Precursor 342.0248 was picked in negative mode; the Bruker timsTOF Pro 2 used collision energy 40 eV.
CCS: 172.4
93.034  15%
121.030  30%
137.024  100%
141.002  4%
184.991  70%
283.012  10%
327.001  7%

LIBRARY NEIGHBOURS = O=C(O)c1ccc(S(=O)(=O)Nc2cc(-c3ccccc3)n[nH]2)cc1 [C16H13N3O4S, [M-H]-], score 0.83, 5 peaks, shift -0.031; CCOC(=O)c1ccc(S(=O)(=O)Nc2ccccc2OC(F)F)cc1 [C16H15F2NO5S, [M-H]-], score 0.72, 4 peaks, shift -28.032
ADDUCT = [M-H]-
FORMULA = C14H11F2NO5S
FRAGMENTS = 327.001 C13H7F2NO5S-; 184.991 C7H5O4S-; 141.002 C6H5O2S-; 121.030 C7H5O2-; 93.034 C6H5O-
SMILES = COc1c(F)cc(NS(=O)(=O)c2ccc(C(=O)O)cc2)cc1F
